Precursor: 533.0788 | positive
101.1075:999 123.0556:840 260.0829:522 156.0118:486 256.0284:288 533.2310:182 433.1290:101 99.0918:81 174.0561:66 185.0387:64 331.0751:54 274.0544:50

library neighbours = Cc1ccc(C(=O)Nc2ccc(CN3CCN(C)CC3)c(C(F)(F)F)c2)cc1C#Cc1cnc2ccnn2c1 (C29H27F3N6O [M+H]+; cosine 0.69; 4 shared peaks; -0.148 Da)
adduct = [M]+
formula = C22H21N4O8S2+
fragments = 331.0751 C16H15N2O4S+; 256.0284 C10H10NO5S+; 156.0118 C6H6NO2S+; 123.0556 C6H7N2O+
instrument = Orbitrap ID-X
collision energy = NCE 20%
